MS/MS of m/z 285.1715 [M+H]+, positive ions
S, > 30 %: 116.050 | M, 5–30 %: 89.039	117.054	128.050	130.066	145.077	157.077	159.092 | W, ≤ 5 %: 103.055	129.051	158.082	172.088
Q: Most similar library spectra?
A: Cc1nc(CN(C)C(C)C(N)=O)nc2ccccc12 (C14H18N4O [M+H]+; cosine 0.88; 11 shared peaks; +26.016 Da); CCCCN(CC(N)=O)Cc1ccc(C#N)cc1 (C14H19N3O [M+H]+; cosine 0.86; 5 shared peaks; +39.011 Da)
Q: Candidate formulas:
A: C16H20N4O (+1.8 ppm), C8H24N6O3S (+4.1 ppm), C11H20F4N4 (+6.4 ppm), C13H26F2O2S (+7.3 ppm); 16 CHNOPSFCl formulas within 10 ppm
Q: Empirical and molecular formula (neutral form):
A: C16H20N4O
Q: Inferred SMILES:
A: Cc1nc(CN(C)CC(=O)NC2CC2)nc2ccccc12
Q: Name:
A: N-cyclopropyl-2-{methyl[(4-methylquinazolin-2-yl)methyl]amino}acetamide
Q: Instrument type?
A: Bruker timsTOF Pro 2
Q: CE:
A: 60 eV
Q: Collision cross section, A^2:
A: 167.7
